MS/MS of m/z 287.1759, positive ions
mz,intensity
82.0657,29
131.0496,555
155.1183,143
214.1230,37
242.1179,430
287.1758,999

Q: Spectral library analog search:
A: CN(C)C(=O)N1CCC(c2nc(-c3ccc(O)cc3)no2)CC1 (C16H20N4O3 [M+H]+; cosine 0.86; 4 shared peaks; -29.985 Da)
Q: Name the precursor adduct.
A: [M+H]+
Q: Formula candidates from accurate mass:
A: C9H24ClFN6O (+0.7 ppm), C17H22N2O2 (+1.7 ppm), C16H27ClO2 (-4.7 ppm); 15 CHNOPSFCl formulas within 10 ppm
Q: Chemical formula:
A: C17H22N2O2
Q: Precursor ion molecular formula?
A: C17H23N2O2+
Q: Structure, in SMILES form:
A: CN(C)C(=O)C1CCN(Cc2coc3ccccc23)CC1
Q: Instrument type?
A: Bruker timsTOF Pro 2
Q: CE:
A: 20 eV
Q: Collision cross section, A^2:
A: 167.8
